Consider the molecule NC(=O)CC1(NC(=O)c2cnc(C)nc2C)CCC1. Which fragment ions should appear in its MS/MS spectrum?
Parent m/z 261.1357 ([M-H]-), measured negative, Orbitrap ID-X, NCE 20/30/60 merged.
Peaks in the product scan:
41.003;2.8 "C2HO-" | 41.998;47.4 "CNO-" |
58.029;16.8 "C2H4NO-" | 107.061;58.2 "C6H7N2-" |
149.072;3.7 | 150.067;100.0 "C7H8N3O-" |
153.067;5.2 "C7H9N2O2-" | 190.099;22.3 "C10H12N3O-" |
202.099;19.2 "C11H12N3O-" | 218.130;6.5 "C12H16N3O-" |
261.135;79.1 "C13H17N4O2-"
